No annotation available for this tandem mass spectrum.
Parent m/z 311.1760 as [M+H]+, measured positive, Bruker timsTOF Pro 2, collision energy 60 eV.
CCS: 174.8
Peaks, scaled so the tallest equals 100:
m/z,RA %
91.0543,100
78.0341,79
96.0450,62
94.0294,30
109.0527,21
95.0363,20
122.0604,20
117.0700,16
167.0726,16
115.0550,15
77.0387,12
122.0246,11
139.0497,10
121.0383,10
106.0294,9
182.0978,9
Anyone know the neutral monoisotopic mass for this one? 310.1681
What's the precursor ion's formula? C19H23N2O2+
Fragment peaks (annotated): 109.0527 C6H7NO+; 96.0450 C5H6NO+; 94.0294 C5H4NO+; 91.0543 C7H7+; 78.0341 C5H4N+
Which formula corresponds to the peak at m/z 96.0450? C5H6NO+
Precursor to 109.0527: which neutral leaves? C13H16NO
Structurally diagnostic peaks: 91.0543 = benzyl/tropylium, 77.0387 = phenyl
Deduce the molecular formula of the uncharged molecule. C19H22N2O2
Rings/DBs: 10
What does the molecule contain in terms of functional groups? amide; benzene ring; pyridine; piperidine
SMILES: O=C(c1cc[nH]c(=O)c1)N1CCC(CCc2ccccc2)CC1
Library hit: 4-[4-(2-phenylethyl)piperidine-1-carbonyl]-1,2-dihydropyridin-2-one
